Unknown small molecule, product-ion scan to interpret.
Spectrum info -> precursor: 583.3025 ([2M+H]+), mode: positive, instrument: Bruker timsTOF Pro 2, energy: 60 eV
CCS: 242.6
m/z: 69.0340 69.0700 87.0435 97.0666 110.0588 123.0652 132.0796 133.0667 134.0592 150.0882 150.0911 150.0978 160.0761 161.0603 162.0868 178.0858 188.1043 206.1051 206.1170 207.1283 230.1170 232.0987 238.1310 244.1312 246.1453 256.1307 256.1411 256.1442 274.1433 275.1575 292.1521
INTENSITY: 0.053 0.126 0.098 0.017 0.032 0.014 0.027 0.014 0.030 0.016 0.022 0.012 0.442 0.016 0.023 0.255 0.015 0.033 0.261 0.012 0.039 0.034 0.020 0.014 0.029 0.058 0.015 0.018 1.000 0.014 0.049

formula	C16H21NO4
smiles	O=C(O)CCCOc1ccc(NC(=O)C2CCCC2)cc1
name	4-(4-cyclopentaneamidophenoxy)butanoic acid
